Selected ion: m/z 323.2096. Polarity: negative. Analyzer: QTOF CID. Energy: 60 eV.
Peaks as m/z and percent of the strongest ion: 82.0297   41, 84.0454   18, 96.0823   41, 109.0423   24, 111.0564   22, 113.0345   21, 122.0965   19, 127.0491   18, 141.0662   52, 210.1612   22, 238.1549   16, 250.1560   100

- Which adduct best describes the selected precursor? [M-H]-
- Neutral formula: C16H28N4O3
- Compound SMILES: CN1C(=O)CCC(NC(=O)NC2CC(C)(C)NC(C)(C)C2)C1=O
